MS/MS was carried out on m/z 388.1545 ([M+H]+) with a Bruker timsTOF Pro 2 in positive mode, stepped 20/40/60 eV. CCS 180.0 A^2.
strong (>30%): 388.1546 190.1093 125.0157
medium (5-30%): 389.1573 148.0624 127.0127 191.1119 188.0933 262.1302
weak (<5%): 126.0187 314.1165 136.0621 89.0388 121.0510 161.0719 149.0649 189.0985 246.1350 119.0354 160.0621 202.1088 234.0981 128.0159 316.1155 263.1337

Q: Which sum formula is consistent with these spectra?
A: C19H22ClN5O2
Q: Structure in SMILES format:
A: OC(COCc1ccccc1Cl)Cn1cnc2c(N3CCCC3)ncnc21
